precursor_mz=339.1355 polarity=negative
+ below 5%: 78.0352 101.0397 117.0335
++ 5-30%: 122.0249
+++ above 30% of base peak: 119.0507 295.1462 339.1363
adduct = [M-H]-
neutral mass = 340.1423
candidate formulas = C11H22ClFN6O3 (+0.5 ppm), C19H20N2O4 (+1.4 ppm), C19H23ClF2O (+6.5 ppm), C7H17F5N8O2 (+9.7 ppm), C16H30Cl2OS (+9.8 ppm); 64 CHNOPSFCl formulas within 10 ppm
formula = C19H20N2O4
groups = carboxylic acid, amide, benzene ring, pyridine, morpholine
smiles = CC1(C)COC(c2ccccc2)CN1C(=O)c1ccc(C(=O)O)nc1
name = 5-(5,5-dimethyl-2-phenylmorpholine-4-carbonyl)pyridine-2-carboxylic acid
instrument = Bruker timsTOF Pro 2
collision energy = stepped 20/40/60 eV
ccs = 193.6
